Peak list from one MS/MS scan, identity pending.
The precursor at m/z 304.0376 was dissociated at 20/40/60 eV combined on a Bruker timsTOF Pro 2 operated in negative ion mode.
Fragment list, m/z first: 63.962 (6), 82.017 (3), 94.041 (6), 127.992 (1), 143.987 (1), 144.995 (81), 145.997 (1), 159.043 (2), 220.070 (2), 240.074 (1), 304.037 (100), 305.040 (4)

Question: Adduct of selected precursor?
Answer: [M-H]-
Question: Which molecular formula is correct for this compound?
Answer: C11H10F3N3O2S
Question: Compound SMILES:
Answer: O=S(=O)(Cc1ccccc1C(F)(F)F)Nc1cn[nH]c1
